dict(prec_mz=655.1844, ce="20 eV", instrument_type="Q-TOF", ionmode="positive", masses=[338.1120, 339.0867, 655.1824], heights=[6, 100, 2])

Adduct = [2M+Na]+
Neutral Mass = 316.0972
Formula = C15H13FN4O3
Precursor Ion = C30H26F2N8NaO6+
Fragments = 339.0867 C15H13FN4NaO3+
